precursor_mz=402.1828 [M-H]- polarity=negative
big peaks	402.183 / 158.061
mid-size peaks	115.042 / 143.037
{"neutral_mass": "403.1896", "candidate_formulas": "C15H27FN7O3P (+0.9 ppm), C24H25N3O3 (+1.2 ppm), C16H36Cl2N3O2P (-5.3 ppm); 96 CHNOPSFCl formulas within 10 ppm", "formula": "C24H25N3O3", "smiles": "COc1nc(C(=O)Nc2ccc(C(=O)N3CCCCCC3)cc2)cc2ccccc12", "name": "N-[4-(azepane-1-carbonyl)phenyl]-1-methoxyisoquinoline-3-carboxamide", "instrument": "Bruker timsTOF Pro 2", "collision_energy": "40 eV", "ccs": "215.2"}
